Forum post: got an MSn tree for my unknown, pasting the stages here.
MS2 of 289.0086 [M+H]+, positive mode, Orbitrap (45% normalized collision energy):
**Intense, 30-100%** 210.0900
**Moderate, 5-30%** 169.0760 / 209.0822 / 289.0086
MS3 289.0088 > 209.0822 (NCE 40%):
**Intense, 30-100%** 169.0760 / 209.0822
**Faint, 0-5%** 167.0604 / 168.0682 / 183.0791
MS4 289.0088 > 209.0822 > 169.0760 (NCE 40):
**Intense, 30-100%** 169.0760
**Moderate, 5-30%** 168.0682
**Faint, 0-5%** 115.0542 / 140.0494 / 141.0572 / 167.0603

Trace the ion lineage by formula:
C12H10BrN4+ -(BrH)-> C12H9N4+ -(CN2)-> C11H9N2+
Question: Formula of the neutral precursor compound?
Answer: C12H9BrN4
Question: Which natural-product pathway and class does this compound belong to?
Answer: Alkaloids / Histidine alkaloids / Imidazole alkaloids
Question: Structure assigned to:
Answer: 4-(5-bromo-1H-indol-3-yl)pyrimidin-2-amine
Question: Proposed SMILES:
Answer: Nc1nccc(-c2c[nH]c3ccc(Br)cc23)n1
Question: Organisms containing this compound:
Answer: Aplidium meridianum
